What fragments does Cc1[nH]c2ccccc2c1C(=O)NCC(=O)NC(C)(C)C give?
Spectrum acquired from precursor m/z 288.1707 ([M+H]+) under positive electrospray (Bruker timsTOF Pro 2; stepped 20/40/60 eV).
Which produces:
       m/z        int annotation
  158.0606        100   C10H8NO+
  130.0658         19     C9H8N+
  103.0544          8
  215.0823          7 C12H11N2O2+
   77.0385          4      C6H5+
Ion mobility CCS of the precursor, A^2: 174.2
